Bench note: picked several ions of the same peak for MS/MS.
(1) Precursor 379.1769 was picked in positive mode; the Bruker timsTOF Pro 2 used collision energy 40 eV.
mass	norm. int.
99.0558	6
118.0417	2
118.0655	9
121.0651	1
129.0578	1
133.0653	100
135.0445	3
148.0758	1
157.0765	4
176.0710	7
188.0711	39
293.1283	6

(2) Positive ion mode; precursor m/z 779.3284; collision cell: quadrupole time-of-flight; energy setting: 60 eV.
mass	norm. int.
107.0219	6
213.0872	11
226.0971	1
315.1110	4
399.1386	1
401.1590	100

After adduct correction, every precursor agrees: 378.1696 from 379.1769 as [M+H]+; 378.1696 from 779.3284 as [2M+Na]+.
- Molecular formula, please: C21H22N4O3
- Fragment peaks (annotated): from the [2M+Na]+ precursor, 401.1590 C21H22N4NaO3+; 315.1110 C18H16N2NaO2+; 107.0219 C3H4N2NaO+
- SMILES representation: COc1ccc(-c2cnc(CNc3ccccc3CN3CCNC3=O)o2)cc1
